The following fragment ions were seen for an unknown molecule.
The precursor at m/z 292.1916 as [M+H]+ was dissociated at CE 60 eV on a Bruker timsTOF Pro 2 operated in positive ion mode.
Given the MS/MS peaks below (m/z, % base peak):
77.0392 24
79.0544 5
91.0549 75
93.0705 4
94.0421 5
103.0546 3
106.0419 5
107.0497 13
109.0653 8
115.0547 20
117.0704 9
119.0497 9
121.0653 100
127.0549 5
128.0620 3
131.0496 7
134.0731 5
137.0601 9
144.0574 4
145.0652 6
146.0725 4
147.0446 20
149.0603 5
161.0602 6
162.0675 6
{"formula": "C17H25NO3", "groups": "alcohol; methoxy; secondary amine; benzene ring", "smiles": "COc1ccc2c(c1)C(NC1CCC(O)CC1)CCCO2"}
